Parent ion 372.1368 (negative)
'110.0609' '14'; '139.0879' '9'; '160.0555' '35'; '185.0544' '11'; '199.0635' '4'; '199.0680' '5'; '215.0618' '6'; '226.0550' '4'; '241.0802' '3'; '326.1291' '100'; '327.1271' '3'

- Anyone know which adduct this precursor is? [M+HCOO]-
- Monoisotopic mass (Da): 327.1383
- Top-ranked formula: C18H18FN3O2
- Enter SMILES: O=C(NC1CN(C(=O)c2c[nH]cc2-c2ccc(F)cc2)C1)C1CC1
- Which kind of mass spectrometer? Bruker timsTOF Pro 2
- Collision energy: 20/40/60 eV combined
- Collision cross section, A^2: 259.3
